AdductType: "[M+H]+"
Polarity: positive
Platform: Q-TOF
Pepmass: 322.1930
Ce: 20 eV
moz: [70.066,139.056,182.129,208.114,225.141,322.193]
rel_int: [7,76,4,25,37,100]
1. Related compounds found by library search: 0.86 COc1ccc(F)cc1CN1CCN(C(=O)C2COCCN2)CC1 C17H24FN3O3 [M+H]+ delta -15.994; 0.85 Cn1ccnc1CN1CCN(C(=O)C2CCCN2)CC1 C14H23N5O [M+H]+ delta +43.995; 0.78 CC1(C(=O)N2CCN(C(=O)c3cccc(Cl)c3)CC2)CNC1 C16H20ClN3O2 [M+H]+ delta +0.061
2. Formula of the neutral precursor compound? C17H24FN3O2
3. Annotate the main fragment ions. 225.141 C12H18FN2O+; 208.114 C12H15FNO+; 182.129 C9H16N3O+; 139.056 C8H8FO+; 70.066 C4H8N+
4. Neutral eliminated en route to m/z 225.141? C5H7NO
5. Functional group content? amide; methoxy; secondary amine; tertiary amine; benzene ring; piperazine; pyrrolidine
6. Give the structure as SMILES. COc1ccc(CN2CCN(C(=O)C3CCCN3)CC2)cc1F
